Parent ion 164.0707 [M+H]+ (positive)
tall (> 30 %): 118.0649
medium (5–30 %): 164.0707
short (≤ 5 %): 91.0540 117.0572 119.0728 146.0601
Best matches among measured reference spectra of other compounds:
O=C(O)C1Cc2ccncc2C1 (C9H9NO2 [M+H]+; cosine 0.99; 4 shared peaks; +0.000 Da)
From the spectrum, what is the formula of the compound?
C9H9NO2
Give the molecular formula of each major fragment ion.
118.0649 C8H8N+; 91.0540 C7H7+
Neutral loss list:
CH2O2 (formic acid (or H2O + CO)) to 118.0649
2D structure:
O=C(O)C1Cc2cccnc2C1
Instrument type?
Orbitrap ID-X
CE:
NCE 45%
